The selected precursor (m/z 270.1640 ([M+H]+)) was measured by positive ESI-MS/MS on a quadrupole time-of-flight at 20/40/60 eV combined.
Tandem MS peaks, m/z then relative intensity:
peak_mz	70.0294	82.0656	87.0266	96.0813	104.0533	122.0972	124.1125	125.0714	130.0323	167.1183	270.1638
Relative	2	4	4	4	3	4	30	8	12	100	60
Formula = C13H23N3OS
Smiles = C=CCN1CCC(NC(=O)N2CCSCC2)CC1
